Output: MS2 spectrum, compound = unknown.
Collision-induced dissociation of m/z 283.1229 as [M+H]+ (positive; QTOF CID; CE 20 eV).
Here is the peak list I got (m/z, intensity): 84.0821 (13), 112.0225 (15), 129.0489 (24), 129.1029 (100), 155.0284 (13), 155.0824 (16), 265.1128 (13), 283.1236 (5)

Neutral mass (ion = [M+H]+): 283.1229 - 1.0073 = 282.1156 Da.
The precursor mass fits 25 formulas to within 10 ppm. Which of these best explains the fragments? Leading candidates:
C9H19FN4O3S -2.0 ppm, 93%
C12H18N4O2S +2.0 ppm, 100%
C10H23N2O3PS -3.8 ppm, 87%
C10H20FN2O4P +4.1 ppm, 92%
C9H16F2N4O4 +5.9 ppm, 92%
Scoring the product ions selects C12H18N4O2S (mass error +2.0 ppm, RDBE 6).
Assigned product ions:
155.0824 C7H11N2O2+, loss of C5H8N2S
155.0284 C6H7N2OS+, loss of C6H12N2O
129.1029 C6H13N2O+, loss of C6H6N2OS
129.0489 C5H9N2S+, loss of C7H10N2O2
112.0225 C5H6NS+, loss of C7H13N3O2
Each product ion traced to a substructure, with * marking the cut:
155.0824 *C(=O)NC1CCCCNC1=O
155.0284 *C(=O)NCc1csc(C)n1
129.1029 *NC1CCCCNC1=O
129.0489 *NCc1csc(C)n1
So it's Cc1nc(CNC(=O)NC2CCCCNC2=O)cs1, which fits C12H18N4O2S.
Stereochemistry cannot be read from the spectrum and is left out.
